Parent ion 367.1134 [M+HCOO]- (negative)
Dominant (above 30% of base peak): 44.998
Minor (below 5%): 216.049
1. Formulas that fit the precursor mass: C10H18F4N2O5 (0.0 ppm), C16H19FN2O2S (+0.2 ppm), C14H13F3N6 (-0.6 ppm), C9H19FN8S2 (-1.9 ppm), C14H21F2O4P (+2.0 ppm); 29 CHNOPSFCl formulas within 5 ppm
2. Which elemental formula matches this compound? C14H13F3N6
3. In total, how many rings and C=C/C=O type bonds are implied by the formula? 10
4. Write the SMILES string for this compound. CN(CCc1ccncc1)c1ccc2nnc(C(F)(F)F)n2n1
5. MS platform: Orbitrap ID-X
6. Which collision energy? NCE 20%
